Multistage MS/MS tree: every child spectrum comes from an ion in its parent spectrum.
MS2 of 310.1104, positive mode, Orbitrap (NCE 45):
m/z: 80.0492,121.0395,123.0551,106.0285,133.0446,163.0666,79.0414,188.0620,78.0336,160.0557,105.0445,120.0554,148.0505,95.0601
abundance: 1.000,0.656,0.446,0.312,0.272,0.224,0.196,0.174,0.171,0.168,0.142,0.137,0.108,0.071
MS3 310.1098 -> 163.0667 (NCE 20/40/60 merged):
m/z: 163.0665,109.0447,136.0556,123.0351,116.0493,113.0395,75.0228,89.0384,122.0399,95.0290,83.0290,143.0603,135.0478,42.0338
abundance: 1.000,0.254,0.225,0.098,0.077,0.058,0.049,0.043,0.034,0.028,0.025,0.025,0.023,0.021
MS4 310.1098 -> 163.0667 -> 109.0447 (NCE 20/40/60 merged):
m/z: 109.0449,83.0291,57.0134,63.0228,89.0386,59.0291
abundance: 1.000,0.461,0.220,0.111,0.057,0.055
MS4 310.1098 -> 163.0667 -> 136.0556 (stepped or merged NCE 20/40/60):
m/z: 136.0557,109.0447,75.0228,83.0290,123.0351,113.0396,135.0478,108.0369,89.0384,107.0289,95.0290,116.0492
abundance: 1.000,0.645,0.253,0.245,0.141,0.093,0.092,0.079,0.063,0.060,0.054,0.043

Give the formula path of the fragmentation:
C16H13FN5O+ -(C7H5N3O)-> C9H8FN2+ -(C2H2N2)-> C7H6F+
C16H13FN5O+ -(C7H5N3O)-> C9H8FN2+ -(CHN)-> C8H7FN+
{"adduct": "[M+H]+", "formula": "C16H12FN5O", "smiles": "O=C(NN=Cc1cn[nH]c1-c1ccc(F)cc1)c1ccncc1"}
